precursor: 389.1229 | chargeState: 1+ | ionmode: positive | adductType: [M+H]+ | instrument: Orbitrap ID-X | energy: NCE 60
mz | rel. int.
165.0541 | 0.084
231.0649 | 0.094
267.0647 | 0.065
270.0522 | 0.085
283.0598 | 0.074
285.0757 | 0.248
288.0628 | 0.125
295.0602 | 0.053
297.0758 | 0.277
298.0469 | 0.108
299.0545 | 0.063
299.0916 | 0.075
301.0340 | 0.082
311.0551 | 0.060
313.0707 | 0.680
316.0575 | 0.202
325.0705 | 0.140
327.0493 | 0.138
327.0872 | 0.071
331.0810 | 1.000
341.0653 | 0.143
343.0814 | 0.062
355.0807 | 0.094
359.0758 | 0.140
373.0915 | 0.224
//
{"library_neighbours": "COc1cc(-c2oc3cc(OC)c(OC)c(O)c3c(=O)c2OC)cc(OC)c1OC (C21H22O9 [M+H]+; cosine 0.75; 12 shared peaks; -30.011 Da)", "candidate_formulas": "C20H20O8 (-0.5 ppm), C16H17ClN8O2 (-1.7 ppm), C17H20N6OS2 (+4.2 ppm), C9H21F5N6OS2 (+4.6 ppm); 80 CHNOPSFCl formulas within 5 ppm", "formula": "C20H20O8", "rdbe": "11", "np_class": "Shikimates and Phenylpropanoids > Flavonoids > Flavonols", "smiles": "COc1ccc(-c2oc3cc(OC)c(OC)c(O)c3c(=O)c2OC)cc1OC", "name": "Artemetin", "main_family": "Asteraceae"}
